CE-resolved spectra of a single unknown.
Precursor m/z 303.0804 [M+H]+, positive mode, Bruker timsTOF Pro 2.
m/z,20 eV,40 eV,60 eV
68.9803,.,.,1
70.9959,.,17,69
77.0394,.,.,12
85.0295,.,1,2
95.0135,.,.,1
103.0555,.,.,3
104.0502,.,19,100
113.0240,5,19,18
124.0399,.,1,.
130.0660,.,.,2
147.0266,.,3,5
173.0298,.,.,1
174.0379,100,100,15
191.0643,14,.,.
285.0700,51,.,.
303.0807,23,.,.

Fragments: 285.0700 C15H13N2O2S+; 191.0643 C10H11N2S+; 174.0379 C10H8NS+; 113.0240 C5H5O3+; 77.0394 C6H5+
Formula: C15H14N2O3S
Smiles: O=C(O)C1CC1C(=O)NCc1csc(-c2ccccc2)n1
